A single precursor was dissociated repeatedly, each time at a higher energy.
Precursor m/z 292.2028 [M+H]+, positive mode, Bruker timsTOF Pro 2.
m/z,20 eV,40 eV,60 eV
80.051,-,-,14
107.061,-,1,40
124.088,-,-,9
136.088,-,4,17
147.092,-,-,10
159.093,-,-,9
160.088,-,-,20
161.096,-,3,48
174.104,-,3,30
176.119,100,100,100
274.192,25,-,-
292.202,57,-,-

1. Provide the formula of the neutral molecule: C16H25N3O2
2. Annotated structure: Cc1cnc(N2CCCC2C2COCCC2(C)O)nc1C
3. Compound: 3-[1-(4,5-dimethylpyrimidin-2-yl)pyrrolidin-2-yl]-4-methyloxan-4-ol
